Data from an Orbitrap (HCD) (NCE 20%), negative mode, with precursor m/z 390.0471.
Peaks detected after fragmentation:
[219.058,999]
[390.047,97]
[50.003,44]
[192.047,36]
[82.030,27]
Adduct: [M-H]-
Neutral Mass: 391.0535
Candidate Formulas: C19H7F6N3 (-0.1 ppm), C10H18F5NO5S2 (-0.7 ppm), C18H12ClF2N3O3 (+2.2 ppm), C16H8F3N5O4 (+3.9 ppm); 98 CHNOPSFCl formulas within 5 ppm
Formula: C18H12ClF2N3O3
Fragments: 219.058 C11H8FN2O2-
Smiles: N(C(=O)c1nn(-c2ccc(F)cc2)c(=O)cc1OC)c1ccc(F)c(Cl)c1
